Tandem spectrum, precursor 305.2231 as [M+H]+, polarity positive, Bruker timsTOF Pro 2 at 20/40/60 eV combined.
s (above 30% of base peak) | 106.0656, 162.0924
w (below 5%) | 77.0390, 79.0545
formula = C18H28N2O2
fragments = 162.0924 C10H12NO+; 106.0656 C7H8N+; 77.0390 C6H5+
diagnostic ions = 77.0390 = phenyl
smiles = CCNC(=O)c1ccc(CNC2CC(C)(C)OC2(C)C)cc1
